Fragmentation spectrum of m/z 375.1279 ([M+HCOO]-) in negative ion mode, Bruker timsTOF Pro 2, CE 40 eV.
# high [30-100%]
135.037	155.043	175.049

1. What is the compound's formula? C14H17F3N4O2
2. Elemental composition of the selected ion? C15H18F3N4O4-
3. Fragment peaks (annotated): 175.049 C7H6F3N2-; 155.043 C7H5F2N2-
4. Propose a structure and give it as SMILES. FC(F)(F)c1ncc(NC(=O)NC2CC(CC(N)=O)C2)cc1C
